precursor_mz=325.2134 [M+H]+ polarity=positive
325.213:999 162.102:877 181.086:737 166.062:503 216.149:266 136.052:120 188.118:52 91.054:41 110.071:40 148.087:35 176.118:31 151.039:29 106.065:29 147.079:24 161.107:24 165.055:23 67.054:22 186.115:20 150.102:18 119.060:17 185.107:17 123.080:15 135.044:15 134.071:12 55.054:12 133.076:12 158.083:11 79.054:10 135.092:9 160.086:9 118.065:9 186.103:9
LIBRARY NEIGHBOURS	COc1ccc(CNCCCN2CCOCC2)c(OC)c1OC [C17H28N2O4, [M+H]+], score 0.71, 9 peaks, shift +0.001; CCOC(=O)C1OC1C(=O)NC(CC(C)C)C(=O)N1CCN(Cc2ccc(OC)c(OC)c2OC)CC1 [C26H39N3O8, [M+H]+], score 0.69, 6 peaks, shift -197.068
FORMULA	C18H24N6
FRAGMENTS	216.149 C13H18N3+; 188.118 C11H14N3+; 162.102 C9H12N3+
SMILES	Cc1cc(NC2CCN(c3ncnc4c3CCCC4)CC2)ncn1
NAME	6-methyl-N-[1-(5,6,7,8-tetrahydroquinazolin-4-yl)piperidin-4-yl]pyrimidin-4-amine
INSTRUMENT	Orbitrap ID-X
COLLISION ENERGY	merged NCE 20/30/45/60
